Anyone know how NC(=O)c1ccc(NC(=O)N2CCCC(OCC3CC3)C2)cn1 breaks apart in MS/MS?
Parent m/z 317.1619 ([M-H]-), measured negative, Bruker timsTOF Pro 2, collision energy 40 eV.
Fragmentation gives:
strong (>30%): 119.0253 [C6H3N2O-] 136.0515 [C6H6N3O-] 162.0311 [C7H4N3O2-] 245.1049 [C12H13N4O2-]
medium (5-30%): 82.0665 [C5H8N-] 93.0462 [C5H5N2-]
weak (<5%): 69.0350 [C4H5O-] 134.0350 [C6H4N3O-] 202.1008
CCS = 183.3
